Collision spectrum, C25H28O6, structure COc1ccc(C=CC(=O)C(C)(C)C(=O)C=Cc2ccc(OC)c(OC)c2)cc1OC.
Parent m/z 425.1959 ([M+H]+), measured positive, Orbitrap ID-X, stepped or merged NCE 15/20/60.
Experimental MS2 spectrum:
[132.057, 4];[148.052, 11];[160.052, 5];[163.075, 33];[175.076, 7];[176.047, 3];[191.070, 100];[287.128, 18]
